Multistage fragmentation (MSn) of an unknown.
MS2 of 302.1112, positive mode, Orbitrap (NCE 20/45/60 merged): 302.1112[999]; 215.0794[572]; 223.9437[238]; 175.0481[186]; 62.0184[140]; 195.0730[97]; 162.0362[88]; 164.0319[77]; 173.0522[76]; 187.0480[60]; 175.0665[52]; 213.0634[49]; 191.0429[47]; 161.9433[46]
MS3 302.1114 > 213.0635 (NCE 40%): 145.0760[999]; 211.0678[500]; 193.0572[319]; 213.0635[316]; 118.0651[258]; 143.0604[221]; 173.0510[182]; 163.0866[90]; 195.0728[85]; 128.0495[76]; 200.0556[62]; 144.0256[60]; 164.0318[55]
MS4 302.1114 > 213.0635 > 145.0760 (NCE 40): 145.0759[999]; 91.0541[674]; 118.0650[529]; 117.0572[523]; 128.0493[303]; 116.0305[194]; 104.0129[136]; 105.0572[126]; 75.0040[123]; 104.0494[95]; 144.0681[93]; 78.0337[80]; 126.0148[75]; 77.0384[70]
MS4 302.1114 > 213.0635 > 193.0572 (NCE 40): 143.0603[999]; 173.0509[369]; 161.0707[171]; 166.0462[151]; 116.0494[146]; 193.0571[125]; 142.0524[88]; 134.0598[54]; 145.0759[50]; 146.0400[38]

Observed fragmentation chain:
C13H15F3N3O2+ -(C3H7NO2)-> C10H8F3N2+ -(FH)-> C10H7F2N2+
Which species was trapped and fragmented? [M+H]+. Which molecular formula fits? C13H14F3N3O2. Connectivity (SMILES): O=C1OCCN1C1CCN(c2cccc(C(F)(F)F)n2)C1.
